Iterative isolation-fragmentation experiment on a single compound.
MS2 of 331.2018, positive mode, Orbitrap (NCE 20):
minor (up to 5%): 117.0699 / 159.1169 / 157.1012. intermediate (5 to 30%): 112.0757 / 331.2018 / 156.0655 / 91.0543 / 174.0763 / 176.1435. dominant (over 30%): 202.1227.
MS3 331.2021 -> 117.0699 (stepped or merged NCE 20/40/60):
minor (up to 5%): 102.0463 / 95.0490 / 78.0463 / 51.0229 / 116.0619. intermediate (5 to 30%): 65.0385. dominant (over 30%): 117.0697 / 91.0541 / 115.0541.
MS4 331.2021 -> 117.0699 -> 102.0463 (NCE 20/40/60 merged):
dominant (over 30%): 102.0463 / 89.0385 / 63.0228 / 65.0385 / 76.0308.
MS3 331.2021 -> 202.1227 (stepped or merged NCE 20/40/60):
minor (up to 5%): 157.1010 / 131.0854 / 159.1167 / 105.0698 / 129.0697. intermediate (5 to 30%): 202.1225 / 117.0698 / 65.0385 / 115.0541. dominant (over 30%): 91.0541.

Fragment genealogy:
C19H27N2O3+ -(C10H18N2O3)-> C9H9+ -(CH3)-> C8H6+
C19H27N2O3+ -(C6H11NO2)-> C13H16NO+
Name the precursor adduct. [M+H]+. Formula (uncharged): C19H26N2O3. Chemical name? 1-(4-benzylpiperidine-1-carbonyl)piperidine-4-carboxylic acid. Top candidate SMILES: O=C(O)C1CCN(C(=O)N2CCC(Cc3ccccc3)CC2)CC1.
